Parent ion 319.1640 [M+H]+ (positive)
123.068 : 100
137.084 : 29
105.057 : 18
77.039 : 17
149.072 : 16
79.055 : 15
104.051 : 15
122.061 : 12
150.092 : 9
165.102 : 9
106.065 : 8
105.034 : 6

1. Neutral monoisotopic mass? 318.1555
2. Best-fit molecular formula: C15H21F3N2O2
3. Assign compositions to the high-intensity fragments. 165.102 C9H13N2O+, 123.068 C7H9NO+, 122.061 C7H8NO+, 106.065 C7H8N+, 105.057 C7H7N+
4. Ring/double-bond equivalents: 5
5. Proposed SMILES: CCc1cc(C(=O)NC(CC(C)(C)C)C(F)(F)F)cc(=O)[nH]1
6. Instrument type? Bruker timsTOF Pro 2
7. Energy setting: 60 eV
